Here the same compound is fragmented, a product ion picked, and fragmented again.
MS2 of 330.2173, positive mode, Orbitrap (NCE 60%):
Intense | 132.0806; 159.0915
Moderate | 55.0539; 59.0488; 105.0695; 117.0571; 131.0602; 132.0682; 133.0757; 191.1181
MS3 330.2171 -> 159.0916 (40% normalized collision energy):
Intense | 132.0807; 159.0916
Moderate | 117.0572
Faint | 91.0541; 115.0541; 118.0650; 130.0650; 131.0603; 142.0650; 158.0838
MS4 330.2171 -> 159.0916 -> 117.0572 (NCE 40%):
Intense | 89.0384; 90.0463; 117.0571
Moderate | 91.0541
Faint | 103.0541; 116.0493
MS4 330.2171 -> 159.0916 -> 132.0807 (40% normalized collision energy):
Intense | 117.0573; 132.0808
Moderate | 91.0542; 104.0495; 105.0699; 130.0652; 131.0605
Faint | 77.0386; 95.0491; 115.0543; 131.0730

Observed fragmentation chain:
C19H28N3O2+ -(C9H17NO2)-> C10H11N2+ -(C2H4N)-> C8H7N+
C19H28N3O2+ -(C9H17NO2)-> C10H11N2+ -(CHN)-> C9H10N+
Adduct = [M+H]+
Formula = C19H27N3O2
Smiles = COCCn1cc(NC(=O)NC2CCCCC2C)c2ccccc21
